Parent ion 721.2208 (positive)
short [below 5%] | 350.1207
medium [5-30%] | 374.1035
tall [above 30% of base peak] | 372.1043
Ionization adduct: [2M+Na]+
What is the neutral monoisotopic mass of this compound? 349.1148
Predicted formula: C18H20FNO3S
MS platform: Bruker timsTOF Pro 2
Energy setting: 20 eV
Collision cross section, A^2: 264.2
